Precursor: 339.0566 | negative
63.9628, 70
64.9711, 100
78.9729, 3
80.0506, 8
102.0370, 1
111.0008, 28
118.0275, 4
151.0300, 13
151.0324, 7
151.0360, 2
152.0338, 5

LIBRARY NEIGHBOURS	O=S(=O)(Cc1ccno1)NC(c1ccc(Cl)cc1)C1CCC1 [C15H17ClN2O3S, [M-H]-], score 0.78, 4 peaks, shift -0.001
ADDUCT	[M-H]-
CANDIDATE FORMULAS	C15H17ClN2O3S (-2.8 ppm), C11H18ClF4O3P (+6.0 ppm), C17H13N2O4P (+7.6 ppm); 115 CHNOPSFCl formulas within 10 ppm
FORMULA	C15H17ClN2O3S
PRECURSOR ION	C15H16ClN2O3S-
FRAGMENTS	111.0008 C6H4Cl-, 64.9711 HO2S-, 63.9628 O2S-
RDBE	8
GROUPS	sulfonamide; benzene ring; aryl chloride
SMILES	O=S(=O)(Cc1ccon1)NC(c1ccc(Cl)cc1)C1CCC1
INSTRUMENT	Bruker timsTOF Pro 2
COLLISION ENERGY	60 eV
CCS	175.7
